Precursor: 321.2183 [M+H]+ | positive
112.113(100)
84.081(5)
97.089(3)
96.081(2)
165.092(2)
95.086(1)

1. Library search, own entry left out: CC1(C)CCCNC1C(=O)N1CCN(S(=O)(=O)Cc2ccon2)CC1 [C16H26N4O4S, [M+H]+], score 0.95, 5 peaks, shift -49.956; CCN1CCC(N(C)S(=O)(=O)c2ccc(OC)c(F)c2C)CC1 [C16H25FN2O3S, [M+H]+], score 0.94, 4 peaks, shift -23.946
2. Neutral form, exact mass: 320.2100
3. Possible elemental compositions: C17H33ClO3 (-2.5 ppm), C18H28N2O3 (+3.2 ppm), C13H26F2N6O (-8.1 ppm), C23H28O (-9.3 ppm); 15 CHNOPSFCl formulas within 10 ppm
4. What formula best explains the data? C18H28N2O3
5. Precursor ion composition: C18H29N2O3+
6. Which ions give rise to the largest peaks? 112.113 C7H14N+; 97.089 C6H11N+; 84.081 C5H10N+
7. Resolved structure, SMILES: CC1(C)CCCNC1C(=O)NCCc1ccc(OC)c(OC)c1
8. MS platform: Bruker timsTOF Pro 2
9. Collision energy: 40 eV
10. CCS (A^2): 172.5
